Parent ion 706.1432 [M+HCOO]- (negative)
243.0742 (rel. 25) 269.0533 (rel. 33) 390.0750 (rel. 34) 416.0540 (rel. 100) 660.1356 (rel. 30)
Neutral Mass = 661.1452
Formula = C32H23ClF3N7O4
Precursor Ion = C33H24ClF3N7O6-
Fragments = 660.1356 C32H22ClF3N7O4-
Groups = amide, urea, benzene ring, pyridine, trifluoromethyl, aryl chloride
Name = EGFR-IN-8
Smiles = O=C(Nc1cccc(-c2nc(-c3ccc(NC(=O)c4cccnc4)cc3Cl)no2)c1)Nc1ccc(NC(=O)C2CC2)c(C(F)(F)F)c1
Instrument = Orbitrap ID-X
Collision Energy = 15% (normalized)
